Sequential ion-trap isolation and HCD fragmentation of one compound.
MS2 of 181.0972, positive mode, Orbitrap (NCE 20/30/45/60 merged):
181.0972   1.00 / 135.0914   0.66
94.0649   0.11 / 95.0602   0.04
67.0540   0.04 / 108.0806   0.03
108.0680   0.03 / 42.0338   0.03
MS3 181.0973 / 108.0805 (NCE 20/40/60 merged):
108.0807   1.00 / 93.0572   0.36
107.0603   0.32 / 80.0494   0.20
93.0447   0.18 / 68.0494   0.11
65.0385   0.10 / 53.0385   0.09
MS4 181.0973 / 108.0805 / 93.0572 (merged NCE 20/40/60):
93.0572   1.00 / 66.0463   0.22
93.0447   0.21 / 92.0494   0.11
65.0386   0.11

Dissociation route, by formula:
C9H13N2O2+, minus C2H3NO2 gives C7H10N+, minus CH3 gives C6H7N+
ADDUCT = [M+H]+
FORMULA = C9H12N2O2
SMILES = C(=O)(O)C1CCCc2nn(C)cc21
